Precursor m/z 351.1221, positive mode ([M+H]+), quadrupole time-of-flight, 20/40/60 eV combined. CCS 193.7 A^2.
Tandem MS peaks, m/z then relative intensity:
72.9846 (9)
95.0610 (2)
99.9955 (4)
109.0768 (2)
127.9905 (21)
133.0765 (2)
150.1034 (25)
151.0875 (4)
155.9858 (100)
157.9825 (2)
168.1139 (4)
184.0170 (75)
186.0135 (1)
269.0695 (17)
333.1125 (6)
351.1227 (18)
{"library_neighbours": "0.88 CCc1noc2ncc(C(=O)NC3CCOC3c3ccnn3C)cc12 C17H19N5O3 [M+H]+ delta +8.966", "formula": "C16H19ClN4O3", "fragments": "269.0695 C12H14ClN2O3+; 184.0170 C8H7ClNO2+; 155.9858 C6H3ClNO2+; 150.1034 C8H12N3+; 127.9905 C5H3ClNO+", "smiles": "c1(C(=O)NC2CCOC2c2cnn(C)c2)cnc(OCC)c(Cl)c1"}
